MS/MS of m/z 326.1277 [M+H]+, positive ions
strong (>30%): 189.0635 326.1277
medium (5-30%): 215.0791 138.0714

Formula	C16H15F4N3
Fragments	215.0791 C10H10F3N2+, 189.0635 C8H8F3N2+, 138.0714 C8H9FN+
Smiles	Fc1ccccc1N1CCN(c2cc(C(F)(F)F)ccn2)CC1
Name	1-(2-fluorophenyl)-4-[4-(trifluoromethyl)pyridin-2-yl]piperazine
Instrument	Orbitrap ID-X
Collision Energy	20% (normalized)
